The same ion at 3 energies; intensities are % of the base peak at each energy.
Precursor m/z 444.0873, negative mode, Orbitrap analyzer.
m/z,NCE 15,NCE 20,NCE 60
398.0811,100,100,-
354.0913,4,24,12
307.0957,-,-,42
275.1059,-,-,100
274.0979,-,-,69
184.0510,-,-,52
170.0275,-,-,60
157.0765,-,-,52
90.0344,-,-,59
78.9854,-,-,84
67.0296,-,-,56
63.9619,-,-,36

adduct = [M+HCOO]-
fragments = 398.0811 C19H16N3O5S-, 354.0913 C18H16N3O3S-, 274.0979 C17H12N3O-, 170.0275 C7H8NO2S-, 157.0765 C10H9N2-, 90.0344 C6H4N-, 78.9854 CH3O2S-, 67.0296 C3H3N2-
formula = C19H17N3O5S
smiles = CS(=O)(=O)c1cc(NC(=O)c2ccc(Cn3cccn3)cc2)cc(C(=O)O)c1
